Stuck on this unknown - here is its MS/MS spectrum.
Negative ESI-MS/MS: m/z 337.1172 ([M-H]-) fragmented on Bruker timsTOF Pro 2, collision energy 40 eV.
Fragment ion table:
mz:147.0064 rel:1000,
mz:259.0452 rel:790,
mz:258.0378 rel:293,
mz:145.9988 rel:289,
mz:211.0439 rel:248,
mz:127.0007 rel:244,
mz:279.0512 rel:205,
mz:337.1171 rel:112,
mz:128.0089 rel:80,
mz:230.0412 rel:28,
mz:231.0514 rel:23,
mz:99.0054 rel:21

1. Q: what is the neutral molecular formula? C17H17F3N2O2
2. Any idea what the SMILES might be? CN(C)CCc1ccc(NC(=O)c2cc(F)c(F)c(O)c2F)cc1
